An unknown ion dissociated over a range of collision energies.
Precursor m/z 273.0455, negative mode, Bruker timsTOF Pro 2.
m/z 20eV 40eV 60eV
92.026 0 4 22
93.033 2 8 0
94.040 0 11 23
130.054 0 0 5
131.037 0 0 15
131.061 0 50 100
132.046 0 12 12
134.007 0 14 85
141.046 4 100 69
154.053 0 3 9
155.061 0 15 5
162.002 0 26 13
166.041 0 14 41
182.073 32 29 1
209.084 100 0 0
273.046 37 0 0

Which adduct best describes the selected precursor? [M-H]-
Assigned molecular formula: C12H10N4O2S
Structure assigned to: 4-cyano-2-methyl-N-(pyrazin-2-yl)benzene-1-sulfonamide
What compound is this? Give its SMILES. n1ccncc1NS(=O)(=O)c1ccc(C#N)cc1C
